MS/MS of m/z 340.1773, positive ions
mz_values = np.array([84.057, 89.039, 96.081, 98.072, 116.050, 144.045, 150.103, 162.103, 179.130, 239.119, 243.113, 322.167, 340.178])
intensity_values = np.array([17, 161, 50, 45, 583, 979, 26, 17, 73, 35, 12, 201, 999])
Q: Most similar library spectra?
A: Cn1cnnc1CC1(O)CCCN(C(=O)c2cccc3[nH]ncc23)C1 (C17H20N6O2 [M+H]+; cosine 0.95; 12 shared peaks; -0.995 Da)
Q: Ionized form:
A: [M+H]+
Q: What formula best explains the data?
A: C18H21N5O2
Q: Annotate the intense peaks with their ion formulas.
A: 322.167 C18H20N5O+; 239.119 C15H15N2O+; 179.130 C9H15N4+; 144.045 C9H6NO+; 116.050 C8H6N+; 98.072 C4H8N3+; 96.081 C6H10N+; 89.039 C7H5+
Q: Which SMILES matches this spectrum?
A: Cc1cc(C#N)ccc1C(=O)N1CCCC(O)(Cc2nncn2C)C1
Q: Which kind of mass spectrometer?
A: Bruker timsTOF Pro 2
Q: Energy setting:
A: 20/40/60 eV combined
Q: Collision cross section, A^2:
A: 183.3
